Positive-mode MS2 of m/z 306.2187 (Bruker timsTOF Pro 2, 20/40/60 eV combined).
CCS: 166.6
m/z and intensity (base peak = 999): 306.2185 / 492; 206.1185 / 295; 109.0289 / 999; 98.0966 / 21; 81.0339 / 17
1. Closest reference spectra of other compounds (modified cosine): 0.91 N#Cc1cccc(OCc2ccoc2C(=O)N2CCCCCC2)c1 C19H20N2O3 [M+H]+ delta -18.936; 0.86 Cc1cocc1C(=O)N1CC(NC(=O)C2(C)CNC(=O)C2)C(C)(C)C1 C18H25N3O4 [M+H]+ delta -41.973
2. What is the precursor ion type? [M+H]+
3. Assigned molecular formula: C17H27N3O2
4. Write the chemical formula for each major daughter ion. 206.1185 C12H16NO2+, 109.0289 C6H5O2+
5. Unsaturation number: 6
6. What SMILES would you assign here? Cc1ccoc1C(=O)N1CCC(CN2CCN(C)CC2)CC1
